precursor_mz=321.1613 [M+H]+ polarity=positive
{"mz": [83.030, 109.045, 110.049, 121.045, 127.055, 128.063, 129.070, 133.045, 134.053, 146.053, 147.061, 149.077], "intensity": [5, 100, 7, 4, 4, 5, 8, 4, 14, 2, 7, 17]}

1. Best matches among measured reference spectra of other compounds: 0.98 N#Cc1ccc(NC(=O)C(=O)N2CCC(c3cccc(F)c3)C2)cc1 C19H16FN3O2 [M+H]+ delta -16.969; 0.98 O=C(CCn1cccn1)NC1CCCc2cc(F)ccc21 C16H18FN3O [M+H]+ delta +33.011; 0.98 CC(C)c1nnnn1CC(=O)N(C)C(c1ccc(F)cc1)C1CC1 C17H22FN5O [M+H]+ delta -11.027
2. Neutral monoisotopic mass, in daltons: 320.1536
3. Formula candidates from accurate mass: C17H21FN2O3 (+1.3 ppm), C13H20N8S (+2.7 ppm), C15H18F2N6 (-6.5 ppm), C14H25FN2O3S (-9.3 ppm); 33 CHNOPSFCl formulas within 10 ppm
4. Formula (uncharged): C17H21FN2O3
5. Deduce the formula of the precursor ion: C17H22FN2O3+
6. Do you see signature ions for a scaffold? 109.045 = fluorobenzyl
7. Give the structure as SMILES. O=C(O)C1CCC(NC(=O)N2CCC(c3ccccc3F)C2)C1
8. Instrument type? Bruker timsTOF Pro 2
9. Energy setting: 60 eV
10. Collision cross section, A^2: 177.9
